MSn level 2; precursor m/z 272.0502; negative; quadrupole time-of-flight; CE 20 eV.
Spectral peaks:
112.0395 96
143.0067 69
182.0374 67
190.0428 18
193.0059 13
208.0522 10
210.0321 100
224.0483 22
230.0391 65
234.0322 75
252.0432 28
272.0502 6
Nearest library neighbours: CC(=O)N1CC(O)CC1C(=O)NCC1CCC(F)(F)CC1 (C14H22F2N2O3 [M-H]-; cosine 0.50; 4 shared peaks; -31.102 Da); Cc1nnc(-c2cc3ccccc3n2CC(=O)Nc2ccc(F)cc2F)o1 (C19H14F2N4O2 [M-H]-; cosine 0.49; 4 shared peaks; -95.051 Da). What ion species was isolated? [M-H]-. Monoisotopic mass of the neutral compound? 273.0568. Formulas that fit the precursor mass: C12H13ClFNO3 (+2.5 ppm), C12H16ClNO2S (-5.7 ppm), C7H13F2N3O4S (-7.3 ppm); 35 CHNOPSFCl formulas within 10 ppm. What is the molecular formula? C12H13ClFNO3. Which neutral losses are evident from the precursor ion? FH (hydrogen fluoride) to 252.0432; C2H2O (ketene) to 230.0391. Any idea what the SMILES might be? CC(=O)N(Cc1c(F)cccc1Cl)C(C)C(=O)O.
